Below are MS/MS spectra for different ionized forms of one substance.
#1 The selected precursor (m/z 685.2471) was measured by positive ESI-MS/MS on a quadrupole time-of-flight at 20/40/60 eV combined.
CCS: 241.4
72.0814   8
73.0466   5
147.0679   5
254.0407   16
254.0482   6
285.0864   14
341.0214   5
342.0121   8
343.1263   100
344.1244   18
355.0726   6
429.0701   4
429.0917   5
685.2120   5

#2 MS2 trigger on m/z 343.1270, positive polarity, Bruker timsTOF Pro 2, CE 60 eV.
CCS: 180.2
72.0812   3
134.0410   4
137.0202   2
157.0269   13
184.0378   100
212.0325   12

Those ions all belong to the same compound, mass 342.1199 from 685.2471 as [2M+H]+, 342.1197 from 343.1270 as [M+H]+.
Anyone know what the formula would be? C16H17F3N2O3
Identify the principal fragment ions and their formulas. from the [2M+H]+ precursor, 343.1263 C16H18F3N2O3+, 72.0814 C4H10N+
Enter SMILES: Cc1oc(-c2cccc(C(F)(F)F)c2)nc1C(=O)N(C)C(C)CO
